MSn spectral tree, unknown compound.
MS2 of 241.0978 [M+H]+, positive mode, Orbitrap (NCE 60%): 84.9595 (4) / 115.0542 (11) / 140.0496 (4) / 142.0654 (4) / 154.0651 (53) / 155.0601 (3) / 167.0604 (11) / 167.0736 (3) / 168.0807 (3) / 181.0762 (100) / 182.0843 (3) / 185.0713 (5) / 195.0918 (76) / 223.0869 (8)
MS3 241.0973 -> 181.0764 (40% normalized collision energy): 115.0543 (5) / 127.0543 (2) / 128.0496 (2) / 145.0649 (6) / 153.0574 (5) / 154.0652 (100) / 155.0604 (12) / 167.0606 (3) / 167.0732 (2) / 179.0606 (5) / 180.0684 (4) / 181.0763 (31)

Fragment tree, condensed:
C14H13N2O2+ -(C2H4O2)-> C12H9N2+
Formula	C14H12N2O2
Class	Alkaloids and derivatives / Harmala alkaloids
Smiles	O=C(O)CCc1nccc2c1[nH]c1ccccc12
Name	3-(9H-pyrido(3,4-b)indol-1-yl)propanoic acid
Reported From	Picrasma quassioides, Eurycoma longifolia, Aerva lanata, Eurycoma harmandiana, among others
